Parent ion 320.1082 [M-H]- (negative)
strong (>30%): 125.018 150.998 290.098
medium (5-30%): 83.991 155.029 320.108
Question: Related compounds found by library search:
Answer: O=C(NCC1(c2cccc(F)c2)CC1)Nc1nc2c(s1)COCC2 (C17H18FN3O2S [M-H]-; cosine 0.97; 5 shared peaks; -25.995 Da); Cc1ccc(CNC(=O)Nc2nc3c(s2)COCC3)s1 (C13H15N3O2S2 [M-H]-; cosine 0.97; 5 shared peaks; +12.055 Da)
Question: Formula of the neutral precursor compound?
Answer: C15H19N3O3S
Question: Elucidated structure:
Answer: O=C(NCC1CC2OC1C1CC21)Nc1nc2c(s1)COCC2
Question: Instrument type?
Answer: Bruker timsTOF Pro 2
Question: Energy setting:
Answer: 20/40/60 eV combined
Question: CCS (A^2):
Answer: 184.3
